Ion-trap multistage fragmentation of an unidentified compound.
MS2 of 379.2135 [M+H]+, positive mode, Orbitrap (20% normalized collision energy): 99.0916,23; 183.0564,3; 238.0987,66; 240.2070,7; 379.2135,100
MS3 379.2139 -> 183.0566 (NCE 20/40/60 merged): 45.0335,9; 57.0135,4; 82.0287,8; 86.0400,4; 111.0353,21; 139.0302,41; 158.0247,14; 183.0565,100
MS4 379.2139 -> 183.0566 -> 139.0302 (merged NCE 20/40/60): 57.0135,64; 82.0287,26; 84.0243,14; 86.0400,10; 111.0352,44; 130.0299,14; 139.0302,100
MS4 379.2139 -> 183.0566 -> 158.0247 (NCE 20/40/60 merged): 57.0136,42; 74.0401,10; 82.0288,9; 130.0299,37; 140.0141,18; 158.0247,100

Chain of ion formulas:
C19H28FN4O3+ -(C11H20N2O)-> C8H8FN2O2+ -(C2H4O)-> C6H4FN2O+
1. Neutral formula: C19H27FN4O3
2. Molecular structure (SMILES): CC1CCC(NC(=O)CN2CCN(C(=O)c3cc(F)c[nH]c3=O)CC2)CC1
